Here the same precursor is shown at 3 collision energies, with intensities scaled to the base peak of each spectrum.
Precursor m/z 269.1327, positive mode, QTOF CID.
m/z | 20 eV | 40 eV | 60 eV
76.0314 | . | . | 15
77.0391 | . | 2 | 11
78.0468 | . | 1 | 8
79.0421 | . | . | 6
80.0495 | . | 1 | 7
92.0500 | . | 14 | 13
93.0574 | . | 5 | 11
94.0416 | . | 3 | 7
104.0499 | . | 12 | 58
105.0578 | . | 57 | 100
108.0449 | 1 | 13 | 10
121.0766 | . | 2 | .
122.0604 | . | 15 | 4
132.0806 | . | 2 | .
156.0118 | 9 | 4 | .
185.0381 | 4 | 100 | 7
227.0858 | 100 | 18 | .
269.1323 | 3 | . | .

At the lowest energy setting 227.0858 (C10H15N2O2S+) is the base peak; at the highest, 105.0578 (C7H7N+) is.
Question: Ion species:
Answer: [M+H]+
Question: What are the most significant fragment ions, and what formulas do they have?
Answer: 227.0858 C10H15N2O2S+; 185.0381 C7H9N2O2S+; 105.0578 C7H7N+; 104.0499 C7H6N+; 93.0574 C6H7N+; 92.0500 C6H6N+; 77.0391 C6H5+; 76.0314 C6H4+
Question: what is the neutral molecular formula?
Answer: C13H20N2O2S
Question: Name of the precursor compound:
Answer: 4-[(but-3-en-1-yl)amino]-N-(propan-2-yl)benzene-1-sulfonamide
Question: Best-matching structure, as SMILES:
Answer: C=CCCNc1ccc(S(=O)(=O)NC(C)C)cc1
